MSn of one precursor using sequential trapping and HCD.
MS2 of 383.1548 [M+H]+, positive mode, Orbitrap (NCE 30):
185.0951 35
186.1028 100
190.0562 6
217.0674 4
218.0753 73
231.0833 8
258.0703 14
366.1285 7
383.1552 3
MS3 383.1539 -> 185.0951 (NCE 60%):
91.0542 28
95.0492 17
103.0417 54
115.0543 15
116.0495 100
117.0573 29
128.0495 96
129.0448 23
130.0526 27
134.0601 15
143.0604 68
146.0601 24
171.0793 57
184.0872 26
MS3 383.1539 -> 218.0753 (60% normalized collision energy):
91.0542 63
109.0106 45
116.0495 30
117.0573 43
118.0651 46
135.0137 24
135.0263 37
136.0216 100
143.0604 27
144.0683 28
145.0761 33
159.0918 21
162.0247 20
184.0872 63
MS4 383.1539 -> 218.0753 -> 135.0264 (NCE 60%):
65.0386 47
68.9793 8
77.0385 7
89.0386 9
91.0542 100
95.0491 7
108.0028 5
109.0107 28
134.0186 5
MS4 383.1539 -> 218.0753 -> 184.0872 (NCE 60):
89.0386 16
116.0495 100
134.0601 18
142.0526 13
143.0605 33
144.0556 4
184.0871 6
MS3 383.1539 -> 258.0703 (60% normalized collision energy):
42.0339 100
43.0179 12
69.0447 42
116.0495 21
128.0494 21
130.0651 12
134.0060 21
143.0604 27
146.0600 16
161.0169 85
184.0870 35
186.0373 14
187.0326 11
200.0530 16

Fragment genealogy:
C20H23N4O2S+ -(C9H11NO2)-> C11H12N3S+ -(H2S)-> C11H10N3+
C20H23N4O2S+ -(C7H11NO)-> C13H12N3OS+
1. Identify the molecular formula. C20H22N4O2S
2. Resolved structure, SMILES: CCc1ccccc1-n1c(COc2ccccc2C)nnc1SCC(N)=O
3. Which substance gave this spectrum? A2ti-1
